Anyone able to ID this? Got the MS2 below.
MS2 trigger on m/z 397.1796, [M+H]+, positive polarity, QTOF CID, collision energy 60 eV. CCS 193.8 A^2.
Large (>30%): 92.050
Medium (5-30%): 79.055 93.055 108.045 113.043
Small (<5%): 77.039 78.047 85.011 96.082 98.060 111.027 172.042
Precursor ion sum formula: C19H29N2O5S+. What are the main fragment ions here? 108.045 C6H6NO+; 92.050 C6H6N+; 79.055 C6H7+. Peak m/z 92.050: C6H6N+. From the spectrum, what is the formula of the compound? C19H28N2O5S. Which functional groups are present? amide; alcohol; benzene ring; morpholine. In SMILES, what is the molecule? CC(C)(O)C(O)C(=O)N1CCOC2(CCS(=O)(=Nc3ccccc3)CC2)C1.
